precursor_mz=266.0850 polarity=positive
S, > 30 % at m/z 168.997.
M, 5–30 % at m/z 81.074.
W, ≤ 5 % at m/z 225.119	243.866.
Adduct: [M+H-CH3OH]+
Formula: C14H19NO4S
Smiles: COC(=O)c1ccc(C(=O)NC2CCCCC2OC)s1
Instrument: Bruker timsTOF Pro 2
Collision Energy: 40 eV
Ccs: 159.3
